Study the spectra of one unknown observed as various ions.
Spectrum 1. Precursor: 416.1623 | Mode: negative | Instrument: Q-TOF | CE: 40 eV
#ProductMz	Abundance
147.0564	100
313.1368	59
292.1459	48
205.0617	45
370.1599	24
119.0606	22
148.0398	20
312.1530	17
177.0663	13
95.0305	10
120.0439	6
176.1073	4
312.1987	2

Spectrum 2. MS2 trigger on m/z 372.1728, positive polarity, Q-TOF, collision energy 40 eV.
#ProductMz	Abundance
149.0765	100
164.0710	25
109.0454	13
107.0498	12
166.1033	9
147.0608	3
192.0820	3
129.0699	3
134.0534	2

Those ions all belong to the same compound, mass 371.1641 from 416.1623 as [M+HCOO]-, 371.1655 from 372.1728 as [M+H]+.
1. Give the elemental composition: C20H22FN3O3
2. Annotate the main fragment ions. from the [M+HCOO]- precursor, 370.1599 C20H21FN3O3-, 313.1368 C18H18FN2O2-, 292.1459 C18H18N3O-, 205.0617 C10H9N2O3-, 147.0564 C8H7N2O-
3. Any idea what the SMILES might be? NC(=O)COc1cccc(CNC(=O)N2CCCC2c2cccc(F)c2)c1
